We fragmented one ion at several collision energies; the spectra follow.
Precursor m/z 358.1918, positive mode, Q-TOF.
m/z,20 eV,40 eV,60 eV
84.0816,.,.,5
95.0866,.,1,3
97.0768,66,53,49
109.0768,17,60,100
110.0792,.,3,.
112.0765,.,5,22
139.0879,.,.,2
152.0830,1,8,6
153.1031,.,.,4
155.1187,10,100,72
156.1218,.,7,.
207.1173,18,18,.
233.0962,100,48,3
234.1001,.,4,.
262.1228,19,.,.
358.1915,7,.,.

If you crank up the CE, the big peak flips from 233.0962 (C9H17N2O3S+) to 109.0768 (C6H9N2+).
adduct: [M+H]+
fragments: 262.1228 C10H20N3O3S+; 233.0962 C9H17N2O3S+; 207.1173 C8H19N2O2S+; 155.1187 C8H15N2O+; 112.0765 C6H10NO+; 109.0768 C6H9N2+; 97.0768 C5H9N2+
formula: C15H27N5O3S
smiles: Cc1c(CNC(=O)N2CCCCC2CCNS(C)(=O)=O)cnn1C
